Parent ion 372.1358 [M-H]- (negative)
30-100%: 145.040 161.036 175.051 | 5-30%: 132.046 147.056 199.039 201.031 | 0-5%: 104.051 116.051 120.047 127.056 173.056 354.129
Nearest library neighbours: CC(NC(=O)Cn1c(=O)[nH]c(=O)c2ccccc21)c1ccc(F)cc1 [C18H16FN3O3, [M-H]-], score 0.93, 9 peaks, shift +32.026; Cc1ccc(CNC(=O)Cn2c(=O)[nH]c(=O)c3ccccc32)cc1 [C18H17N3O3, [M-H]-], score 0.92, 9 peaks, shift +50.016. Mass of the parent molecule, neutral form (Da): 373.1426. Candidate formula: C22H19N3O3. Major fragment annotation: 175.051 C9H7N2O2-, 161.036 C8H5N2O2-, 145.040 C8H5N2O-. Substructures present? amide; benzene ring; pyrimidine. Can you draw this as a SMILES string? c1(=O)[nH]c(=O)n(CC(=O)NC(C)c2ccc3ccccc3c2)c2ccccc12. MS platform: Bruker timsTOF Pro 2. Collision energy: 40 eV. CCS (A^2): 197.4.
